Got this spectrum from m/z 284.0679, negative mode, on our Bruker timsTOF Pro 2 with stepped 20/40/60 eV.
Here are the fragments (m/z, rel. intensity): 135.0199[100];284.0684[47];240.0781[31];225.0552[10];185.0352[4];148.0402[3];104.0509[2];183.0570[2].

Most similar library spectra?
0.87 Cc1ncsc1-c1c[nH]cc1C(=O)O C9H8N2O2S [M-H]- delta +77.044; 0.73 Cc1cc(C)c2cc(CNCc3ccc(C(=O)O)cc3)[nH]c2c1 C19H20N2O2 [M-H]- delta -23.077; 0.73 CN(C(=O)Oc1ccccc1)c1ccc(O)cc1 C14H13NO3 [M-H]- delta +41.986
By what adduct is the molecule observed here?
[M-H]-
Neutral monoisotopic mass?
285.0750
Empirical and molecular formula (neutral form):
C14H11N3O4
Precursor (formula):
C14H10N3O4-
Peak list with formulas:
240.0781 C13H10N3O2-; 148.0402 C8H6NO2-; 135.0199 C6H3N2O2-
What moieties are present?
amide, benzene ring, pyridine
Assigned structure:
Cn1c(=O)oc2c(C(=O)Nc3ccncc3O)cccc21
